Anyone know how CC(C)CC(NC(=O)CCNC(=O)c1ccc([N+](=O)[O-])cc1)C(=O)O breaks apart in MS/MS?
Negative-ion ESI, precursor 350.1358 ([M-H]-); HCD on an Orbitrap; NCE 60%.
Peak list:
41.998 999 CNO-
45.993 42 NO2-
55.018 48 C3H3O-
82.065 63 C5H8N-
130.086 295 C6H12NO2-
138.091 58 C8H12NO-
140.107 103 C8H14NO-
